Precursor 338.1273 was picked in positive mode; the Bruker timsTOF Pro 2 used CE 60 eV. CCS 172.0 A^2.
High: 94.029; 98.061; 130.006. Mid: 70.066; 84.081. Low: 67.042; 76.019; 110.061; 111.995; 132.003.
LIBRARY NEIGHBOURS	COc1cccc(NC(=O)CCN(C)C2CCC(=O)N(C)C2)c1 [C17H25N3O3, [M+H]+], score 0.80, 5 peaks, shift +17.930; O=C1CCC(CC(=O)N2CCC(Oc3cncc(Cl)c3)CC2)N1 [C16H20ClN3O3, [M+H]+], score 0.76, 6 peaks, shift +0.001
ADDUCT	[M+H]+
FORMULA	C16H20ClN3O3
RDBE	8
SMILES	O=C1CCCC(C(=O)N2CCC(Oc3cncc(Cl)c3)CC2)N1
